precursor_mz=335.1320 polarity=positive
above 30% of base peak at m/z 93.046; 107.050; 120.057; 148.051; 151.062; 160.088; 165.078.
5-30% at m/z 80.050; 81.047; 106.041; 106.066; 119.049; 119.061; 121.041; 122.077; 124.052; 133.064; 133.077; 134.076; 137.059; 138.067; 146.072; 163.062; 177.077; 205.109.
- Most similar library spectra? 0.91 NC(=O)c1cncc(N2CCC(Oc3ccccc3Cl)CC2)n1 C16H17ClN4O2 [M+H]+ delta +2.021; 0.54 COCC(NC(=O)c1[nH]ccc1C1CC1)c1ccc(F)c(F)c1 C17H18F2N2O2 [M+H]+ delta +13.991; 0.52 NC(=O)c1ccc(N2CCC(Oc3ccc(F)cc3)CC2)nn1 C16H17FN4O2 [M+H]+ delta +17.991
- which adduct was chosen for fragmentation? [M+H]+
- Identify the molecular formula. C16H16F2N4O2
- Identify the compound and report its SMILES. NC(=O)c1cncc(N2CCC(Oc3ccc(F)cc3F)CC2)n1
- Identify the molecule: 6-[4-(2,4-difluorophenoxy)piperidin-1-yl]pyrazine-2-carboxamide
- Instrument: Bruker timsTOF Pro 2
- Which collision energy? 60 eV
- CCS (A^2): 180.8
